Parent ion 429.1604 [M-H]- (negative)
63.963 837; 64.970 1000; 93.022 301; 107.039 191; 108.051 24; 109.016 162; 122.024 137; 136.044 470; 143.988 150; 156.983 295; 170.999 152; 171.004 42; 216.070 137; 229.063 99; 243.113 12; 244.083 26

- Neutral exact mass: 430.1675
- Formula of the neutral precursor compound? C21H26N4O4S
- Structure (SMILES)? CCN(CC)S(=O)(=O)c1ccc(=O)n(CC(=O)NCCc2c[nH]c3ccccc23)c1
- Instrument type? Bruker timsTOF Pro 2
- Energy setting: 60 eV
- Collision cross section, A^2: 187.3
